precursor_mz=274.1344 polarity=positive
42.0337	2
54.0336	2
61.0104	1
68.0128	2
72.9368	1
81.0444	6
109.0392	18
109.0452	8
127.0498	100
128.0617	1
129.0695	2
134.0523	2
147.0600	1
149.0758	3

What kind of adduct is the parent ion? [M+H]+
Which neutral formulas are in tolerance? C7H20FN5O3S (+0.1 ppm), C18H15N3 (+1.9 ppm), C15H16FN3O (-2.3 ppm), C8H13F2N9 (+3.4 ppm); 8 CHNOPSFCl formulas within 5 ppm
Which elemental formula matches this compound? C15H16FN3O
Looking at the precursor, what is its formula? C15H17FN3O+
Top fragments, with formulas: 109.0452 C7H6F+, 109.0392 C5H5N2O+, 81.0444 C4H5N2+
Canonical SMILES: Cn1cnc(C(=O)N2CCCC2c2ccc(F)cc2)c1
MS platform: Orbitrap ID-X
CE: 60% (normalized)
